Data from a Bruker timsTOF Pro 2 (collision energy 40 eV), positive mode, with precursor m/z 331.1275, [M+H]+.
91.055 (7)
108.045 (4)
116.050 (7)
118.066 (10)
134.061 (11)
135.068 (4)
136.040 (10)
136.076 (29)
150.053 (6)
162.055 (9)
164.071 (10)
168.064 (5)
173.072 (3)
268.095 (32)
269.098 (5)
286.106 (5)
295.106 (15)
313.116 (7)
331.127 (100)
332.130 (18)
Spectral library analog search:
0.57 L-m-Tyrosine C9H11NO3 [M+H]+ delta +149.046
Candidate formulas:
C12H19ClN6O3 (-1.5 ppm), C15H17F3N2O3 (+3.3 ppm), C13H14F4N6 (-4.2 ppm); 66 CHNOPSFCl formulas within 10 ppm
What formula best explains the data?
C15H17F3N2O3
Major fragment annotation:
295.106 C15H14F3N2O+; 136.076 C8H10NO+; 134.061 C8H8NO+
Which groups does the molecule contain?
amide, alcohol, pyridine, piperidine, trifluoromethyl
Compound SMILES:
C1CN(C(=O)c2cc(C3CC3)[nH]c(=O)c2)CCC1(O)C(F)(F)F
